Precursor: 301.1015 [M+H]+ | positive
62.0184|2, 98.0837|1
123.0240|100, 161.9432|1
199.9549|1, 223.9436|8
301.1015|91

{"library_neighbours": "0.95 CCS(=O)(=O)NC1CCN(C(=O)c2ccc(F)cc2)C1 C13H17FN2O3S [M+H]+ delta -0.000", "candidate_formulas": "C13H17FN2O3S (-0.6 ppm), C21H13FO (-2.7 ppm), C15H21ClO2S (-2.8 ppm), C10H15F3N2O5 (+3.1 ppm); 21 CHNOPSFCl formulas within 5 ppm", "formula": "C13H17FN2O3S", "fragments": "123.0240 C7H4FO+", "rdbe": "6", "class": "Benzoic acids and derivatives", "smiles": "O=S(C)(=O)N1CCCN(C(=O)c2ccccc2F)CC1", "instrument": "Orbitrap ID-X", "collision_energy": "NCE 20%"}
